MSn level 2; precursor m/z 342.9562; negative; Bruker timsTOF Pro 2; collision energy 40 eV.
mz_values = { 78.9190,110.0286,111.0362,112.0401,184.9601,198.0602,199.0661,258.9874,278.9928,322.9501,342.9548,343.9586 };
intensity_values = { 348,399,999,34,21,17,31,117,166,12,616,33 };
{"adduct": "[M-H]-", "formula": "C12H10BrFN2O2S", "diagnostic_ions": "78.9190 = bromide", "smiles": "Cc1cc(Br)cc(S(=O)(=O)Nc2ccncc2F)c1"}
